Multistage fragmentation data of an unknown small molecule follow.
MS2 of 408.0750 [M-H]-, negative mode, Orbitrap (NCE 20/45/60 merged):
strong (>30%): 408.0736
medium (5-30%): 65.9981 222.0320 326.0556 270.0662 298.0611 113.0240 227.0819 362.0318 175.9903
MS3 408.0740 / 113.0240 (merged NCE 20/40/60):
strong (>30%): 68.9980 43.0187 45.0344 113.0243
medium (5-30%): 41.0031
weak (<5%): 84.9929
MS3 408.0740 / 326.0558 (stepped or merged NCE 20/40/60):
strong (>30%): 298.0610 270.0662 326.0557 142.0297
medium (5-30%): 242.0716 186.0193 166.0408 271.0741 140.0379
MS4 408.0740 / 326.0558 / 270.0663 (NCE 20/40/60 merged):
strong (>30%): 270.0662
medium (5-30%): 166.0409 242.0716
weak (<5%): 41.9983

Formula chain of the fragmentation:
C21H15ClN3O4-, minus C2H7ClO gives C19H8N3O3-, minus C2O2 gives C17H8N3O-
1. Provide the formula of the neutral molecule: C21H16ClN3O4
2. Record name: Cdc7-IN-1
3. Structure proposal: CCOC(=O)c1c(Nc2ccccc2Cl)oc(C=C2C=Nc3ncccc32)c1O
